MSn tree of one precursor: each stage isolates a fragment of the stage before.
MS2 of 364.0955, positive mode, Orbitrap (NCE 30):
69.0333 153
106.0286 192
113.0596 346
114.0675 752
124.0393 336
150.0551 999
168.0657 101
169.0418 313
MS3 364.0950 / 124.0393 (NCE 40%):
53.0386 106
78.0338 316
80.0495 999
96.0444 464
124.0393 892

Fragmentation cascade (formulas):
C18H19ClNO5+, minus C12H13ClO3 gives C6H6NO2+
The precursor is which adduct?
[M+H]+
Which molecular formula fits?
C18H18ClNO5
What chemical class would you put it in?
Benzenoids > Benzene and substituted derivatives > Phenoxyacetic acid derivatives
Suggested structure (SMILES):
CC(C)(Oc1ccc(Cl)cc1)C(=O)OCCOC(=O)c1cccnc1
Identity:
Etofibrate
